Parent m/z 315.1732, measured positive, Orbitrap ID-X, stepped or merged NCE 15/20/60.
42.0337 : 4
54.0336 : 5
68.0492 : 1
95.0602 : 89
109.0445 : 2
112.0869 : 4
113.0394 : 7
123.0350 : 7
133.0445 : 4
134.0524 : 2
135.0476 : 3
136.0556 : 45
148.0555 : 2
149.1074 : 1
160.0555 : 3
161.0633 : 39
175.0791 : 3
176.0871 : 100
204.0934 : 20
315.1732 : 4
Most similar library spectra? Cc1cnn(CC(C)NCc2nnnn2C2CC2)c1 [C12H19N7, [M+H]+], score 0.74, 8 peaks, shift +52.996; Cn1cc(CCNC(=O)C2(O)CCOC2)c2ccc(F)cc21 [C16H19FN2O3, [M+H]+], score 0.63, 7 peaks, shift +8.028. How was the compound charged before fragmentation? [M+H]+. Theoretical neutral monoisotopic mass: 314.1655. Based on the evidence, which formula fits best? C16H19FN6. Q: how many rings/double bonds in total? 10. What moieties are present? secondary amine, benzene ring, pyrazole, aryl fluoride. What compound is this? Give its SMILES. Cc1c(C(C)NCc2cnn(C)c2)nnn1-c1ccc(F)cc1.
